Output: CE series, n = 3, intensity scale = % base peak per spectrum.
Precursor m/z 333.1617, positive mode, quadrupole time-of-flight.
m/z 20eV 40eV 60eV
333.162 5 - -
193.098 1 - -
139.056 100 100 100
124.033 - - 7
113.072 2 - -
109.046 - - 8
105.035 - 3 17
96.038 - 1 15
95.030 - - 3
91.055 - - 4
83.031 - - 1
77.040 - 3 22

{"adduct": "[M+H]+", "fragments": "139.056 C8H8FO+, 96.038 C6H5F+", "formula": "C18H21FN2O3", "smiles": "COc1ccc(CN2CCN(C(=O)c3occc3C)CC2)cc1F"}
